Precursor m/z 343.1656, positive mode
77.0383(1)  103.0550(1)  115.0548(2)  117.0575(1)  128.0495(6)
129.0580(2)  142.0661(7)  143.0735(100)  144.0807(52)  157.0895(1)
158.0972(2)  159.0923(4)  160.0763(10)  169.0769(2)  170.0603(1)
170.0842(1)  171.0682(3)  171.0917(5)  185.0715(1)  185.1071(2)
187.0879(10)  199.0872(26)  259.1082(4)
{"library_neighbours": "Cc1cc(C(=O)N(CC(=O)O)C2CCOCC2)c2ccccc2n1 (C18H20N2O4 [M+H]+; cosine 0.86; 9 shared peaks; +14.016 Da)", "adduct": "[M+H]+", "formula": "C19H22N2O4", "fragments": "199.0872 C12H11N2O+, 144.0807 C10H10N+, 143.0735 C10H9N+", "smiles": "Cc1cc(C(=O)N(CCC(=O)O)C2CCOCC2)c2ccccc2n1", "name": "3-[1-(2-methylquinolin-4-yl)-N-(oxan-4-yl)formamido]propanoic acid", "instrument": "Bruker timsTOF Pro 2", "collision_energy": "60 eV", "ccs": "180.8"}
